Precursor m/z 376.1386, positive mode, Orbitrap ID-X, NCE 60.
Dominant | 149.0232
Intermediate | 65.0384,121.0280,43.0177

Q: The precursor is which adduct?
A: [M+NH4]+
Q: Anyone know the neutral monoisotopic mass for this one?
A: 358.1053
Q: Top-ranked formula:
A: C19H18O7
Q: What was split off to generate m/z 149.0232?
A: C11H17NO4
Q: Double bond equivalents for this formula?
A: 11
Q: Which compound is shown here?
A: [2-acetyl-4-(1,2-dihydroxypropyl)phenyl] 1,3-benzodioxole-5-carboxylate
Q: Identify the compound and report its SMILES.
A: CC(=O)c1cc(C(O)C(C)O)ccc1OC(=O)c1ccc2c(c1)OCO2
